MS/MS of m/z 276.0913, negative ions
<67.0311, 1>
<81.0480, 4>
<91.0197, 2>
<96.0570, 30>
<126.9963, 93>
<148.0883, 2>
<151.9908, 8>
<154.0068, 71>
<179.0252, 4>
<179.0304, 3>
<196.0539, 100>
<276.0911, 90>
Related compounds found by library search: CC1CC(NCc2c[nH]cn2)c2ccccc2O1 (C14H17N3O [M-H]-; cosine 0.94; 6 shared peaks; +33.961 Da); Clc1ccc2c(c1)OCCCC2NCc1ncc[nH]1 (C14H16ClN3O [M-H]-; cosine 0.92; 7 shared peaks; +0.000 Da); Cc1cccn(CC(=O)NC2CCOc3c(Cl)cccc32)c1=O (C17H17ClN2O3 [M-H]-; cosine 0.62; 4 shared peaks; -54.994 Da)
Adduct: [M-H]-
Give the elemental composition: C14H16ClN3O
Suggested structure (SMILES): Clc1cccc2c1OCCCC2NCc1ncc[nH]1
Which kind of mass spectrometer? Bruker timsTOF Pro 2
CE: stepped 20/40/60 eV
CCS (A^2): 164.0
